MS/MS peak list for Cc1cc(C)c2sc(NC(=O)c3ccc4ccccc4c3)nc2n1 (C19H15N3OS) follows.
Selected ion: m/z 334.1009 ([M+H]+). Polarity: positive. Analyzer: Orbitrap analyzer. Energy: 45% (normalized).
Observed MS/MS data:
- weak [up to 5%]: 334.1019 [C19H16N3OS+]
- medium [5 to 30%]: 181.0430,145.0646
- strong [over 30%]: 155.0489 [C11H7O+]
